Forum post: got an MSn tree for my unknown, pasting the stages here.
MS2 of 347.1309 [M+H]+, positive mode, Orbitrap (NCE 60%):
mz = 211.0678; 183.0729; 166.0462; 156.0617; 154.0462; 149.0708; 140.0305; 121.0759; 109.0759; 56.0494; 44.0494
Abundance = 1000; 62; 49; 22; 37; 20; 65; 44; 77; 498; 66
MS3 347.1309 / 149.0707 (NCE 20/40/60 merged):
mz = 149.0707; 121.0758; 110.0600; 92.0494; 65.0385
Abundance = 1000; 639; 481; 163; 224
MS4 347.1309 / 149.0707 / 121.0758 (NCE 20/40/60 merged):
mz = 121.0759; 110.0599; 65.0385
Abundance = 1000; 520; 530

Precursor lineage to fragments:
C17H17F2N4O2+, minus C9H8F2N2O gives C8H9N2O+, minus CO gives C7H9N2+
1. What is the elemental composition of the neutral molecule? C17H16F2N4O2
2. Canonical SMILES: Cc1ccnc(NC(=O)CN2CCN(c3ccc(F)c(F)c3)C2=O)c1
